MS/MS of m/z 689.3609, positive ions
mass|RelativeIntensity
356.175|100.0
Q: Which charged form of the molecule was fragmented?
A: [2M+Na]+
Q: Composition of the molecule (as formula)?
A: C18H24FN3O2
Q: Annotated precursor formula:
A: C36H48F2N6NaO4+
Q: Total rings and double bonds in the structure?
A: 8
Q: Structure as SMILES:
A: c1c(CCNC(=O)C2CC(OC)CN2C)c2ccc(F)cc2n1C
Q: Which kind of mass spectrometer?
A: Bruker timsTOF Pro 2
Q: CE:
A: 60 eV
Q: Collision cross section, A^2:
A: 250.5
